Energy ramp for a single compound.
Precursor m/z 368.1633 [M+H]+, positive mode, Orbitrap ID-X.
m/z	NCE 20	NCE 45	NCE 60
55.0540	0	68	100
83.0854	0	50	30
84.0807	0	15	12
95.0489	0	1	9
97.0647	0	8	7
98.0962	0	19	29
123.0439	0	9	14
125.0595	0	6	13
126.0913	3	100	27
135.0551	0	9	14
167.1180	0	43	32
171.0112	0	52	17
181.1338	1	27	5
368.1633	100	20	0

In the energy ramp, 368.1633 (C17H26N3O4S+) starts as the base peak and 55.0540 (C4H7+) ends as it.
1. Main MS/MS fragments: 181.1338 C10H17N2O+, 171.0112 C7H7O3S+, 167.1180 C9H15N2O+, 135.0551 C7H7N2O+, 126.0913 C7H12NO+, 98.0962 C6H12N+, 84.0807 C5H10N+, 83.0854 C6H11+
2. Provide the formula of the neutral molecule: C17H25N3O4S
3. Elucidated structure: S(=O)(=O)(c1ccc(OC)cc1)N1CC(NC(=O)N2CCC(C)CC2)C1
